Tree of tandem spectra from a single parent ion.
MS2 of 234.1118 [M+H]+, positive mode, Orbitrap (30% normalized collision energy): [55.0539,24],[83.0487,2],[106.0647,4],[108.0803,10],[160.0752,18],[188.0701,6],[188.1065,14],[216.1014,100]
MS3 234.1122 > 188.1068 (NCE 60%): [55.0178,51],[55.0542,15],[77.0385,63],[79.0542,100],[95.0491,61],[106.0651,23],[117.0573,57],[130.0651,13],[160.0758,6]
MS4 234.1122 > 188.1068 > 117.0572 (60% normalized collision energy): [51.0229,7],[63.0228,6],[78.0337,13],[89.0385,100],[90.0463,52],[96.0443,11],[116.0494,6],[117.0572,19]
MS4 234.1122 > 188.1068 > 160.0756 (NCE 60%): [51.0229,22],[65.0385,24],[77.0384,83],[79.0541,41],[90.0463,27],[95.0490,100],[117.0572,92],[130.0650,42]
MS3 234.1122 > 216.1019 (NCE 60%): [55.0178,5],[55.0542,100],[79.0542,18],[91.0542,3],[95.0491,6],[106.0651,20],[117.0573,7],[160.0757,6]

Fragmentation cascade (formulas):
C13H16NO3+ -(CH2O2)-> C12H14NO+ -(C4H7O)-> C8H7N+
C13H16NO3+ -(CH2O2)-> C12H14NO+ -(C2H4)-> C10H10NO+
C13H16NO3+ -(H2O)-> C13H14NO2+
{"formula": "C13H15NO3", "name": "5-(Cyclobutanecarboxamido)-2-methylbenzoic acid", "smiles": "Cc1ccc(NC(=O)C2CCC2)cc1C(=O)O"}
